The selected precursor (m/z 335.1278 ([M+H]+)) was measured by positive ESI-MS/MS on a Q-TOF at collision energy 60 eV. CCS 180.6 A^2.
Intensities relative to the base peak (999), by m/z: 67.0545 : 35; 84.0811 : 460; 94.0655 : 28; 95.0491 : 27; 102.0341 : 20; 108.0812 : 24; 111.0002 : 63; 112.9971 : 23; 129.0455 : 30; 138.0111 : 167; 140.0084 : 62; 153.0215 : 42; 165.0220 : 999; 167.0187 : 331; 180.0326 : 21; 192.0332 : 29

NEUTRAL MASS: 334.1197
CANDIDATE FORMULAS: C9H18F4N6OS (+1.9 ppm), C16H19ClN4O2 (+2.6 ppm), C10H20F2N2O8 (+5.2 ppm); 76 CHNOPSFCl formulas within 10 ppm
FORMULA: C16H19ClN4O2
PRECURSOR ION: C16H20ClN4O2+
SMILES: C=C(C)CC(NC(C)=O)C(=O)NCc1nc2cc(Cl)ccc2[nH]1
